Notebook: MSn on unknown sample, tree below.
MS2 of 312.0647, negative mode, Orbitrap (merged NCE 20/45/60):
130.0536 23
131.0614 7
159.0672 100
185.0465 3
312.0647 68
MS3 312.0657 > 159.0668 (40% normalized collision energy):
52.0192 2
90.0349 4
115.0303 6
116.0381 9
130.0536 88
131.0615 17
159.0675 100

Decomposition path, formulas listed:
C15H11ClN5O- -(C7H4ClNO)-> C8H7N4-
Ion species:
[M-H]-
Elemental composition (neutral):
C15H12ClN5O
Structure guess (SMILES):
O=C(Cc1nc(-c2ccccn2)n[nH]1)Nc1ccc(Cl)cc1
